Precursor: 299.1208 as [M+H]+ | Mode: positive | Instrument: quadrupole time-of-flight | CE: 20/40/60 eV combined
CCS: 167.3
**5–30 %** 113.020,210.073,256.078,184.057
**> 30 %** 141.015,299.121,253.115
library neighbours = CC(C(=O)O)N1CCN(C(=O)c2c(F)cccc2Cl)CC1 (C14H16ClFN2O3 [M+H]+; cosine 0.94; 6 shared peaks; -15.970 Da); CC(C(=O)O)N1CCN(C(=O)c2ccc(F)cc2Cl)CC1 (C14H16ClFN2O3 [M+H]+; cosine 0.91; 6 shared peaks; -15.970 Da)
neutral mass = 298.1129
candidate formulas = C14H16F2N2O3 (+2.1 ppm), C11H23ClN2O3S (+5.8 ppm), C12H13F3N6 (-6.2 ppm), C12H16ClFN6 (+8.8 ppm), C11H20F2N2O3S (-9.2 ppm); 37 CHNOPSFCl formulas within 10 ppm
formula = C14H16F2N2O3
fragments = 253.115 C13H15F2N2O+; 141.015 C7H3F2O+; 113.020 C6H3F2+
neutral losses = CH2O2 (formic acid (or H2O + CO)) to 253.115
smiles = CC(C(=O)O)N1CCN(C(=O)c2c(F)cccc2F)CC1
name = 2-[4-(2,6-difluorobenzoyl)piperazin-1-yl]propanoic acid
